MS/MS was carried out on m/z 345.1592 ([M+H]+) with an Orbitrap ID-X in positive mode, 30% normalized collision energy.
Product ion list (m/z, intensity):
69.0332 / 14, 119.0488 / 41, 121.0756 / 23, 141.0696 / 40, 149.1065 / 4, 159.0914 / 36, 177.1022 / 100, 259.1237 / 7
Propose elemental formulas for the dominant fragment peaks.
259.1237 C18H15N2+, 177.1022 C10H13N2O+, 159.0914 C10H11N2+, 149.1065 C9H13N2+, 141.0696 C11H9+, 121.0756 C7H9N2+, 69.0332 C4H5O+
Give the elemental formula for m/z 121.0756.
C7H9N2+
Which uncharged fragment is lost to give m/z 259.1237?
C4H6O2
Chemical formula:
C22H20N2O2
Name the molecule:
3-methyl-5-[2-(naphthalen-1-yl)acetyl]-2,3,4,5-tetrahydro-1H-1,5-benzodiazepin-2-one
Structure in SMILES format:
CC1CN(C(=O)Cc2cccc3ccccc23)c2ccccc2NC1=O
